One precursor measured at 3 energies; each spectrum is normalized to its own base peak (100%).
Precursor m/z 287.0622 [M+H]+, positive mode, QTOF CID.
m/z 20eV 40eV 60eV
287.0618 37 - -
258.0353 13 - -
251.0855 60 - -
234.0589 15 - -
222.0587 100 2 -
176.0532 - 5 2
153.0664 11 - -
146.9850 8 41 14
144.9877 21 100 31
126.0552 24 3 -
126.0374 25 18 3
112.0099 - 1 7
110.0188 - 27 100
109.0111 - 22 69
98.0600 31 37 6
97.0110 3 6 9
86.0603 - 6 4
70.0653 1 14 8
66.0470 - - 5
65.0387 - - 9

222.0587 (C11H12NO2S+) dominates at low energy and 110.0188 (C6H6S+) at high energy.
{"formula": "C12H15ClN2O2S", "smiles": "O=C1CCC(C(=O)NCCc2ccc(Cl)s2)CN1"}
